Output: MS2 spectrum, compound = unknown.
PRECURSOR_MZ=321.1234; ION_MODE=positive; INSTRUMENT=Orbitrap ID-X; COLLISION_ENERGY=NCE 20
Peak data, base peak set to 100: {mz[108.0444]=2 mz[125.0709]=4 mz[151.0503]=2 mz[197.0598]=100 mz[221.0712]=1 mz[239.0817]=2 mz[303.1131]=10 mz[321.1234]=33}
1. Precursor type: [M+H]+
2. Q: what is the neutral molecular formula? C19H16N2O3
3. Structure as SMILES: O(c1ccccc1)c1ccccc1C(=O)NN=Cc1ccc(C)o1
